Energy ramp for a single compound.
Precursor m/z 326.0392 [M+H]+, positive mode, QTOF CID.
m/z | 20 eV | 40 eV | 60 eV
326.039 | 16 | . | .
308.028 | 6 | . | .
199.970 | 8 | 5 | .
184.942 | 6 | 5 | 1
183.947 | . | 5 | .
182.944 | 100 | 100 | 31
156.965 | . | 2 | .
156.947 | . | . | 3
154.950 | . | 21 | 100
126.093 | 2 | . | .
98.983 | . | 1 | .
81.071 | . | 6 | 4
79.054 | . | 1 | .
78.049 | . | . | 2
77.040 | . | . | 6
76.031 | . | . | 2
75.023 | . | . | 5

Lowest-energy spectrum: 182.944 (C7H4BrO+) on top. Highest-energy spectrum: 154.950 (C6H4Br+) on top.
Interpreted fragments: 182.944 C7H4BrO+; 154.950 C6H4Br+. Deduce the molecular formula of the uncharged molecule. C14H16BrNO3. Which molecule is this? 4-(2-bromobenzamido)cyclohexane-1-carboxylic acid. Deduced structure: c1(Br)ccccc1C(=O)NC1CCC(C(=O)O)CC1.
